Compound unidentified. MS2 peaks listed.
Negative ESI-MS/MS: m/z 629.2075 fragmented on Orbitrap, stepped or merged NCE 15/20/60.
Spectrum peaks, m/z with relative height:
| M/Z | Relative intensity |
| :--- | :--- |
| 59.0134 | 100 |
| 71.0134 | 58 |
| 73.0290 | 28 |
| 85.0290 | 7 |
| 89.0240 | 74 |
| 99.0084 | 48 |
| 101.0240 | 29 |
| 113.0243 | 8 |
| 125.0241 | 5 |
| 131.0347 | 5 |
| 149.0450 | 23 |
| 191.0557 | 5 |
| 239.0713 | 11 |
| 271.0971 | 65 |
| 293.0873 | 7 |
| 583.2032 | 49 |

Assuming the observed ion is [M+HCOO]-, M is 629.2075 - 44.9982 = 584.2093 Da.
Against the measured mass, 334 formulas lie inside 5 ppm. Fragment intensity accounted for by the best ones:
C32H32N4O5S -0.1 ppm, 100%
C24H28N10O8 +0.2 ppm, 100%
C27H36O14 -2.1 ppm, 100%
Candidate C27H36O14 preferred (-2.1 ppm, RDBE 10); candidates such as C24H28N10O8 achieve the same coverage only with more heteroatom kinds.
Assigned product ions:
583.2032 C27H35O14-, loss of formic acid from the adduct (CH2O2)
271.0971 C16H15O4-, loss of C12H22O12
89.0240 C3H5O3-, loss of C25H32O13
71.0134 C3H3O2-, loss of C25H34O14
59.0134 C2H3O2-, loss of C26H34O14; acetate or sugar cross-ring ion
Substructure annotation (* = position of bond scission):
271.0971 *C(C)(C)C1Cc2c(cc3oc(C)cc(=O)c3c2OC)O1
71.0134 *CC(*)(O)CO
What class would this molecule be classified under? Organoheterocyclic compounds / Benzopyrans
These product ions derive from COc1c2c(cc3oc(C)cc(=O)c13)OC(C(C)(C)OC1OC(COC3OCC(O)(CO)C3O)C(O)C(O)C1O)C2, molecular formula C27H36O14.
Some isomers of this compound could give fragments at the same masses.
